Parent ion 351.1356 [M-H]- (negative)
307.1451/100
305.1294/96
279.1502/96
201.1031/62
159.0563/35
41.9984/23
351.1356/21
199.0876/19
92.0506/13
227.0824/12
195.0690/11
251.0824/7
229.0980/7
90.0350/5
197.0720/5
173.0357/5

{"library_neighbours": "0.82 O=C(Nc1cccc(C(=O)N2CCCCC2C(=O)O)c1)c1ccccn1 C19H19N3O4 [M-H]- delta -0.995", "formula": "C20H20N2O4", "precursor_ion": "C20H19N2O4-", "fragments": "307.1451 C19H19N2O2-, 305.1294 C19H17N2O2-, 279.1502 C18H19N2O-", "neutral_losses": "CO2 (carbon dioxide) to 307.1451; CH2O2 (formic acid (or H2O + CO)) to 305.1294", "groups": "carboxylic acid, amide, benzene ring, piperidine", "smiles": "O=C(O)c1cccc(C(=O)Nc2cccc(C(=O)N3CCCCC3)c2)c1", "instrument": "Orbitrap ID-X, MSn scans merged into one pseudo-MS2", "collision_energy": "merged NCE 20/30/40/60"}
